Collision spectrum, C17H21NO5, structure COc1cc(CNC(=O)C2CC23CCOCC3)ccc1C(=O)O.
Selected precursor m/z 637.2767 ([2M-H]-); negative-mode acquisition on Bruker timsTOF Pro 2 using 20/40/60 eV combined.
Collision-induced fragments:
{"mz_values": [637.274, 318.135, 274.145, 244.134, 121.065, 81.071], "intensity_values": [5, 100, 59, 7, 4, 2], "label": ["", "C17H20NO5-", "C16H20NO3-", "C15H18NO2-", "C8H9O-", "C6H9-"]}
